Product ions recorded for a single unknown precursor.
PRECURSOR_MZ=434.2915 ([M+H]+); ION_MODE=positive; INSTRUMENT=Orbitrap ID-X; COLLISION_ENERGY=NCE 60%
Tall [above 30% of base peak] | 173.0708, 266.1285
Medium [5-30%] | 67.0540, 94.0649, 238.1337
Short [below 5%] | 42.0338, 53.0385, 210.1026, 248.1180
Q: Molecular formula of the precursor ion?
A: C26H36N5O+
Q: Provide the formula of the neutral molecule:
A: C26H35N5O
Q: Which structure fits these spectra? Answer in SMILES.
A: O=C(C1CCCN(c2ccc(-c3ccccc3)nn2)C1)N1CCN(C2CCCCC2)CC1
Q: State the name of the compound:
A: 3-[3-(4-CYCLOHEXYLPIPERAZINE-1-CARBONYL)PIPERIDIN-1-YL]-6-PHENYLPYRIDAZINE
